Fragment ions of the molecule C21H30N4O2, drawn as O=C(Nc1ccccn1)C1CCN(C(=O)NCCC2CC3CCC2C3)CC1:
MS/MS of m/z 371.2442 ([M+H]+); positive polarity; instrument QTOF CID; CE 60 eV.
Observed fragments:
(78.034 31) C5H4N+
(84.081 39) C5H10N+
(94.066 15) C6H8N+
(95.061 100) C5H7N2+
(110.061 4) C6H8NO+
(112.076 48) C6H10NO+
(121.040 48) C6H5N2O+
(214.098 8) C12H12N3O+
CCS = 189.0
